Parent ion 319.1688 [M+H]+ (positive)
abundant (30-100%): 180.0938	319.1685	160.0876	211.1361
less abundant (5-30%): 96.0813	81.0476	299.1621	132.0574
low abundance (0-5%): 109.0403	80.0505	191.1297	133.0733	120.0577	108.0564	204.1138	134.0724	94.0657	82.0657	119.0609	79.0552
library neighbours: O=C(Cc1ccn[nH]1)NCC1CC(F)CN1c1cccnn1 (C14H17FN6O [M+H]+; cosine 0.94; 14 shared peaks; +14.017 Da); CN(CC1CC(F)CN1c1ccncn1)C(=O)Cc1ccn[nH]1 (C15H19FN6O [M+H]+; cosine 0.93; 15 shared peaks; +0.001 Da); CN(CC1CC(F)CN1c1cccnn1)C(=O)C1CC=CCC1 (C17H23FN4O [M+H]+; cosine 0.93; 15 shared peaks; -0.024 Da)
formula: C15H19FN6O
smiles: CN(CC1CC(F)CN1c1cccnn1)C(=O)Cc1ccn[nH]1
instrument: Bruker timsTOF Pro 2
collision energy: 20/40/60 eV combined
ccs: 170.4
